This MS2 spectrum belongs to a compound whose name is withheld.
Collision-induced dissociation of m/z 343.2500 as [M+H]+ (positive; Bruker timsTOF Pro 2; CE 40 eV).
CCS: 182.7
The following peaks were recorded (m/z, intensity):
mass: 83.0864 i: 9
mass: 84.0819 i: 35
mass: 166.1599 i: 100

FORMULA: C20H30N4O
GROUPS: tertiary amine; aniline nitrogen; urea; benzene ring; piperidine
SMILES: NC(=O)N1CCc2ccc(NC3CCN(C4CCCCC4)CC3)cc21
